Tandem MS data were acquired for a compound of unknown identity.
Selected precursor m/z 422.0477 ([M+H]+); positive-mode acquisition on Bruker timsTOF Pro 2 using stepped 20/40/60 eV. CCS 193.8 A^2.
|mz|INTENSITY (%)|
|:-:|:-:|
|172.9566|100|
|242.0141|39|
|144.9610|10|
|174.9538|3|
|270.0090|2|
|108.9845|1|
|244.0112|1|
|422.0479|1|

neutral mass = 421.0396
precursor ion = C19H15Cl2FN3O3+
fragments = 144.9610 C6H3Cl2+
formula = C19H14Cl2FN3O3
rdbe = 13
groups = amide, phenol, benzene ring, pyrrolidine, aryl fluoride, aryl chloride
smiles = O=C(c1cc(Cl)ccc1Cl)N1CCCC1c1nc(-c2ccc(O)cc2F)no1
name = 4-{5-[1-(2,5-dichlorobenzoyl)pyrrolidin-2-yl]-1,2,4-oxadiazol-3-yl}-3-fluorophenol
